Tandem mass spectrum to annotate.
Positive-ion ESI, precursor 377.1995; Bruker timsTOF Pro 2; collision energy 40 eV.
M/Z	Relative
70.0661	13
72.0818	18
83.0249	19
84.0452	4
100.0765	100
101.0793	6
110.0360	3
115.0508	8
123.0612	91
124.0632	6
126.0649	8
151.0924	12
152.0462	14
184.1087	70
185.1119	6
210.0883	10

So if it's [M+H]+, the molecule itself is 377.1995 - 1.0073 = 376.1922 Da.
Formula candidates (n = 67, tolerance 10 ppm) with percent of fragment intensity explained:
C16H26F2N4O4 0.0 ppm, 98%
C12H25FN10OS +1.2 ppm, 98%
C11H24N10O5 -2.4 ppm, 98%
C19H25FN4O3 +3.1 ppm, 97%
C13H26FN8O2P +5.8 ppm, 98%
NOTE: C19H25FN4O3 and C11H24N10O5 tie on coverage -> reporting C19H25FN4O3 (+3.1 ppm, RDBE 9)
Taking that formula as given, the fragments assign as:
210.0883 C9H12N3O3+, loss of C10H14FN
151.0924 C10H12F+, loss of C9H14N4O3
126.0649 C5H8N3O+, loss of C14H18FNO2
123.0612 C8H8F+, loss of C11H18N4O3
100.0765 C5H10NO+, loss of C14H16FN3O2; methylene-morpholinium
72.0818 C4H10N+, loss of C15H16FN3O3
70.0661 C4H8N+, loss of C15H18FN3O3
Putative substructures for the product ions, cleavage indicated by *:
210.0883 *C(=O)N1CC(C)OC(c2nc(C)no2)C1
151.0924 *C(C)Cc1ccc(F)cc1C
123.0612 *Cc1ccc(F)cc1C
100.0765 *C1CN(*)CC(C)O1
The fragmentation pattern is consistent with Cc1noc(C2CN(C(=O)NC(C)Cc3ccc(F)cc3C)CC(C)O2)n1, formula C19H25FN4O3.
